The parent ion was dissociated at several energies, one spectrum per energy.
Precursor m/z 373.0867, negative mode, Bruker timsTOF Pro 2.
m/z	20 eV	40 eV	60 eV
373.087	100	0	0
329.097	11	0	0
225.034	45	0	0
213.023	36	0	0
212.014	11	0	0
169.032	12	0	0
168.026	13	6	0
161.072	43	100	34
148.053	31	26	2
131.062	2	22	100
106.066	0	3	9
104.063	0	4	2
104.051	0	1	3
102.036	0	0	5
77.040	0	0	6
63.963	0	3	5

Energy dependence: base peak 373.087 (C18H17N2O5S-) at low CE -> 131.062 (C8H7N2-) at high CE.
{"adduct": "[M-H]-", "fragments": "329.097 C17H17N2O3S-; 225.034 C9H9N2O3S-; 213.023 C9H9O4S-; 169.032 C8H9O2S-; 168.026 C8H8O2S-; 161.072 C9H9N2O-; 148.053 C9H8O2-; 131.062 C8H7N2-", "formula": "C18H18N2O5S", "smiles": "Cc1cc(C(=O)O)cc(S(=O)(=O)N2CC(=O)N(C)c3ccccc32)c1C"}
